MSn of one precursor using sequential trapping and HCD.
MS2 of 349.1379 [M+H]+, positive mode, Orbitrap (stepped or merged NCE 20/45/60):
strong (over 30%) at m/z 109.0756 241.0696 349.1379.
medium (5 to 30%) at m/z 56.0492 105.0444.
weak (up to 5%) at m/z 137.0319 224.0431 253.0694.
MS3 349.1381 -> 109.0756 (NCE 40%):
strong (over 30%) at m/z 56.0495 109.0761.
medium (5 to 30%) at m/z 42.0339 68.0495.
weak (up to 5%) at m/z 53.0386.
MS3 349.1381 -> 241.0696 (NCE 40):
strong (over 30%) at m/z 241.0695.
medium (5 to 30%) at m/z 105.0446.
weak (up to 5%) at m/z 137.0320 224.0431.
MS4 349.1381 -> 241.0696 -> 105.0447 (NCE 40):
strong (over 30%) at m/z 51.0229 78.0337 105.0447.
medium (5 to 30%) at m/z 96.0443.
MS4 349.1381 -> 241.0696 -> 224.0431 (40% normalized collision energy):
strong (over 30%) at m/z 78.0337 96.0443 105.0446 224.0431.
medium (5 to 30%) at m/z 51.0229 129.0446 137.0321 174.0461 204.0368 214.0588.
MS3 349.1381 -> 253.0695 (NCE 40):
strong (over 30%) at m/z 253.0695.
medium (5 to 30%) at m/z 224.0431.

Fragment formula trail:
C16H16F3N6+ -(C10H7F3N4)-> C6H9N2+
C16H16F3N6+ -(C6H8N2)-> C10H8F3N4+ -(C4H3F3N2)-> C6H5N2+
C16H16F3N6+ -(C6H8N2)-> C10H8F3N4+ -(H3N)-> C10H5F3N3+
C16H16F3N6+ -(C5H8N2)-> C11H8F3N4+
Question: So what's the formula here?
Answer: C16H15F3N6
Question: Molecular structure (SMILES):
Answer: Cc1c(CNc2cc(C(F)(F)F)nc(-c3cccnc3)n2)cnn1C
